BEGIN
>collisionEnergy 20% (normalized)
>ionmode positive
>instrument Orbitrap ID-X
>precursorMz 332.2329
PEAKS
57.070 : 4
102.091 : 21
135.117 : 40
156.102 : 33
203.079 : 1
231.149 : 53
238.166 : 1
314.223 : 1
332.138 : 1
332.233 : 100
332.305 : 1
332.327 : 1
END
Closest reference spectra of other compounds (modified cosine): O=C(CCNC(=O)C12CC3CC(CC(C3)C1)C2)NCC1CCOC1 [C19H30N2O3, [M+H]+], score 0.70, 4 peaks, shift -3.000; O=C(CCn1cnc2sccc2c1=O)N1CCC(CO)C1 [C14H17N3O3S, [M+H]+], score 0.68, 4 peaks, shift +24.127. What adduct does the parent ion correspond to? [M+H]+. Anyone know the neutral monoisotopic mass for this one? 331.2260. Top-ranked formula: C19H29N3O2. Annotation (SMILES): CC(C)(C)C(=O)NCCc1nc(C23CC4CC(CC(C4)C2)C3)no1.
